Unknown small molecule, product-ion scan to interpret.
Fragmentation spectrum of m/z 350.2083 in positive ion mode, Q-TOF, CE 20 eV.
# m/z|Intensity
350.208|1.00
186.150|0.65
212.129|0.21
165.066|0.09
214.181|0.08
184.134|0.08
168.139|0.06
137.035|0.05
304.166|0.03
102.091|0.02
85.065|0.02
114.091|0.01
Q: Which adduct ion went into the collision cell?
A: [M+H]+
Q: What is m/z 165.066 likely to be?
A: C8H9N2O2+
Q: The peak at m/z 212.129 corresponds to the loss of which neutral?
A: C7H10N2O
Q: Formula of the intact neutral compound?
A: C18H27N3O4
Q: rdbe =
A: 7
Q: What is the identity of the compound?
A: 1-(2-ethoxypyridin-3-yl)-3,3-bis[(oxolan-2-yl)methyl]urea
Q: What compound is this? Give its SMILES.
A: CCOc1ncccc1NC(=O)N(CC1CCCO1)CC1CCCO1
